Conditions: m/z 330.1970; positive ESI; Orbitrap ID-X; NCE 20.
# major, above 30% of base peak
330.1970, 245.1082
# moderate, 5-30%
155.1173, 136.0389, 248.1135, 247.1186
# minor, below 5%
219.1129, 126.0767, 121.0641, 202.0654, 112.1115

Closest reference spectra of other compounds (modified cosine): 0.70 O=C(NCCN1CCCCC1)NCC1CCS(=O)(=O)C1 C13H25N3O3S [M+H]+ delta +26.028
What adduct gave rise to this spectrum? [M+H]+
Molecular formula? C19H24FN3O
Fragment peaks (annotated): 245.1082 C14H14FN2O+, 155.1173 C8H15N2O+
Ring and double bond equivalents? 9
Compound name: 4-(4-FLUOROPHENYL)-1-METHYL-N-[2-(PIPERIDIN-1-YL)ETHYL]-1H-PYRROLE-2-CARBOXAMIDE
Give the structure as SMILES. Cn1cc(-c2ccc(F)cc2)cc1C(=O)NCCN1CCCCC1
